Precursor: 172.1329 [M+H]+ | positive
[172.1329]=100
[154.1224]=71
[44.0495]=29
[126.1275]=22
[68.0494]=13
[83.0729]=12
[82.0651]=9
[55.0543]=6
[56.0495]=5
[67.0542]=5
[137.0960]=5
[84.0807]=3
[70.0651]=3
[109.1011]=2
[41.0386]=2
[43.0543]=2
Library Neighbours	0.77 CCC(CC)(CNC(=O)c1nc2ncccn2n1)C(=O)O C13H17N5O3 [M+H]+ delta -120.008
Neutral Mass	171.1259
Formula	C9H17NO2
Fragments	154.1224 C9H16NO+; 126.1275 C8H16N+; 83.0729 C5H9N+; 82.0651 C5H8N+; 68.0494 C4H6N+; 56.0495 C3H6N+; 55.0543 C4H7+; 44.0495 C2H6N+
Diagnostic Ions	84.0807 = tetrahydropyridinium (piperidine type)
Smiles	CC(C)(C(=O)O)C1CCCNC1
Instrument	Orbitrap ID-X, MSn scans merged into one pseudo-MS2
Collision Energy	NCE 20/30/40/60 merged
